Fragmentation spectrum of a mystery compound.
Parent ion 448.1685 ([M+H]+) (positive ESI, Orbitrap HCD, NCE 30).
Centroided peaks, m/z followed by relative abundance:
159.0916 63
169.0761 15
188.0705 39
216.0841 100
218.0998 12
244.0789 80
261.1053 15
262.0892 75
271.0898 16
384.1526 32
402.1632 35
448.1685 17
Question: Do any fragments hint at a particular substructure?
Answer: 159.0916 = tryptophan immonium
Question: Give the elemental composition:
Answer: C25H25N3O3S
Question: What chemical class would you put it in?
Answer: Organic acids and derivatives / Carboxylic acids and derivatives
Question: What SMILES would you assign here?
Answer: s1cc(CC(=O)NC(Cc2c[nH]c3ccccc23)C(=O)O)nc1-c1ccc(C(C)C)cc1
Question: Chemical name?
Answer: (2S)-3-(1H-indol-3-yl)-2-(2-{2-[4-(propan-2-yl)phenyl]-1,3-thiazol-4-yl}acetamido)propanoic acid
